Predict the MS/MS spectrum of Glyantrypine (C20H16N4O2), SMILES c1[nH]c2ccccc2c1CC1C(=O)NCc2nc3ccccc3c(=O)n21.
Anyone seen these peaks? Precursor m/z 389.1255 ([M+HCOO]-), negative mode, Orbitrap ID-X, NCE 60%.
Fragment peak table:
145.0404 100
214.0615 76
172.0513 70
159.0561 33
44.9978 25
199.0383 14
171.0562 14
41.9982 13
186.0666 9
